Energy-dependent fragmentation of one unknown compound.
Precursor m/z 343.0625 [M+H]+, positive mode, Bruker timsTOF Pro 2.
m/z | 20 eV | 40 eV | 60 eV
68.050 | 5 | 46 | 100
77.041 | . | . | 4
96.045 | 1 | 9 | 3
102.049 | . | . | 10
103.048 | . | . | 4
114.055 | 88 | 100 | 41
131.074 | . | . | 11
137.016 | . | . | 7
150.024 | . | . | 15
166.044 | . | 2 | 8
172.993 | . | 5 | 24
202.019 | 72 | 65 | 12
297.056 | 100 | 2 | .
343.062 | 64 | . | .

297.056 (C14H15Cl2N2O+) is most intense at low collision energy but is overtaken by 68.050 (C4H6N+) at high collision energy.
Formula: C15H16Cl2N2O3
Smiles: O=C(O)C1CCC(C(=O)N2CCc3c(ccc(Cl)c3Cl)C2)N1
